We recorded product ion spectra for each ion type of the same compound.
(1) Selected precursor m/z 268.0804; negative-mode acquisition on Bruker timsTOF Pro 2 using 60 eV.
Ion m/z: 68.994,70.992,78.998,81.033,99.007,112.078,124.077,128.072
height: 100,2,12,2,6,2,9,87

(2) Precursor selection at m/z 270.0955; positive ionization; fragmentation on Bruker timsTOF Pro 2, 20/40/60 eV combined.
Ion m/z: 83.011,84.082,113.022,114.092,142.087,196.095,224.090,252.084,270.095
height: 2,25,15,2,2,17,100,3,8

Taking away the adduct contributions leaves 269.0877 from 268.0804 as [M-H]-; 269.0882 from 270.0955 as [M+H]+.
1. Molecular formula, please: C10H14F3NO4
2. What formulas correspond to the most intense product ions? from the [M-H]- precursor, 128.072 C6H10NO2-; 124.077 C7H10NO-; 99.007 C2H2F3O-; 68.994 CF3-
3. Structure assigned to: (2R)-1-[2-(2,2,2-trifluoroethoxy)acetyl]piperidine-2-carboxylic acid
4. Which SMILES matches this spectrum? OC(=O)C1CCCCN1C(=O)COCC(F)(F)F
